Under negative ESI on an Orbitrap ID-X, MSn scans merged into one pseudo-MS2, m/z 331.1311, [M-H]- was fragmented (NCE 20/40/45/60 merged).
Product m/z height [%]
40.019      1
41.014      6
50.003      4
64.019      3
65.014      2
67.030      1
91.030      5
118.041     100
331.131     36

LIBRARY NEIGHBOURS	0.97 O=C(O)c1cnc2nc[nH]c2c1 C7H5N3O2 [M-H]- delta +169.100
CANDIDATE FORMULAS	C18H16N6O (-0.6 ppm), C13H27F2O3PS (-0.9 ppm), C14H27ClF2O2S (-1.4 ppm), C15H22F2N2O2S (+4.1 ppm); 30 CHNOPSFCl formulas within 5 ppm
FORMULA	C18H16N6O
SMILES	c1cnc2n[nH]c(C(=O)Nc3ccc(-n4nc(C)cc4C)cc3)c2c1
